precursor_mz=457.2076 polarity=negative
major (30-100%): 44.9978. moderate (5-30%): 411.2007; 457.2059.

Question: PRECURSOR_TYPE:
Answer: [M+HCOO]-
Question: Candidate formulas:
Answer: C21H32O8 (-0.8 ppm), C12H29ClF4N8O (+1.2 ppm), C16H33ClN4O6 (+1.3 ppm); 47 CHNOPSFCl formulas within 5 ppm
Question: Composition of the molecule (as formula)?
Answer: C21H32O8
Question: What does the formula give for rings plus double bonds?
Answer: 6
Question: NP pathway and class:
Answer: Terpenoids / Sesquiterpenoids
Question: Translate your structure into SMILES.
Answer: CC1=CCC(OC2OC(CO)C(O)C(O)C2O)C(C)=CC2OC(=O)C(C)C2CC1
Question: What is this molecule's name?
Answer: sonchuside A
Question: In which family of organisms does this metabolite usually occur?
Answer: Asteraceae
Question: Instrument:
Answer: Orbitrap ID-X
Question: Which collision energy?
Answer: NCE 20%
